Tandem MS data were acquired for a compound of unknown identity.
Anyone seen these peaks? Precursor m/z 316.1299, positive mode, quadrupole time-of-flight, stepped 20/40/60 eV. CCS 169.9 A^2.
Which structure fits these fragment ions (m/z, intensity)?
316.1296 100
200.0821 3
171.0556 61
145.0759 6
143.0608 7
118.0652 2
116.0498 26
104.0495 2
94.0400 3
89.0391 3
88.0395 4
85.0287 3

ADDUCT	[M+H]+
FORMULA	C16H17N3O4
SMILES	O=C(O)CC1CN(C(=O)c2cncn2-c2ccccc2)CCO1
